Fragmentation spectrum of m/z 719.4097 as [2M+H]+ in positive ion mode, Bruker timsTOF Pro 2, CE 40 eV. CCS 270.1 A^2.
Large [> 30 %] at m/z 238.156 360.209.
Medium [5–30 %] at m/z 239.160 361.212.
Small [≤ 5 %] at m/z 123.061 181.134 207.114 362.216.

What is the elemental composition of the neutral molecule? C20H26FN3O2. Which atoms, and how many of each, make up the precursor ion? C40H53F2N6O4+. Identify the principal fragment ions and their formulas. 123.061 C8H8F+. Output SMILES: N(C)(C(=O)c1cnn(CC2CCOCC2)c1C)C(C)c1ccccc1F. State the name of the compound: N-[1-(2-fluorophenyl)ethyl]-N,5-dimethyl-1-[(oxan-4-yl)methyl]-1H-pyrazole-4-carboxamide.
